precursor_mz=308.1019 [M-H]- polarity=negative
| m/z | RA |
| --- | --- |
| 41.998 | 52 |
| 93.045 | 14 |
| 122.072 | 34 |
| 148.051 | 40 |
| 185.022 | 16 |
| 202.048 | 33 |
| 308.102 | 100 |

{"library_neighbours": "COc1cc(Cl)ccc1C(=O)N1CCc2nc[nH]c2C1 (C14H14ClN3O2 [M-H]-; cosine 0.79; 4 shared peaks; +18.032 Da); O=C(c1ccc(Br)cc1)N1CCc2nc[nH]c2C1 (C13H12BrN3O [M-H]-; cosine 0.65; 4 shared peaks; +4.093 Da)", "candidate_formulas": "C10H20N3O6P (+0.7 ppm), C15H14F3N3O (+0.9 ppm), C17H18ClF2N (-1.3 ppm), C14H25Cl2NS (+2.3 ppm), C11H16N7O2P (-3.7 ppm); 20 CHNOPSFCl formulas within 5 ppm", "formula": "C15H14F3N3O", "fragments": "148.051 C7H6N3O-, 122.072 C6H8N3-, 41.998 CNO-", "smiles": "O=C(Cc1cccc(C(F)(F)F)c1)N1CCc2nc[nH]c2C1", "name": "1-{1H,4H,5H,6H,7H-IMIDAZO[4,5-C]PYRIDIN-5-YL}-2-[3-(TRIFLUOROMETHYL)PHENYL]ETHAN-1-ONE", "instrument": "Orbitrap ID-X", "collision_energy": "NCE 20%"}
